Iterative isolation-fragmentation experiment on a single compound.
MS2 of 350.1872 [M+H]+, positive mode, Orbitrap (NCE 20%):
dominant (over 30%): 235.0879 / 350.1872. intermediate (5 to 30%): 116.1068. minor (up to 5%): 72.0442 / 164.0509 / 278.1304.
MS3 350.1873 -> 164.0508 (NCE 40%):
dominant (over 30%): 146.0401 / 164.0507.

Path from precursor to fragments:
C18H25FN3O3+ -(C9H18N2O2)-> C9H7FNO+
FORMULA	C18H24FN3O3
SMILES	CC1(C)CN(CCNC(=O)C2CC(=O)Nc3cc(F)ccc32)CCO1
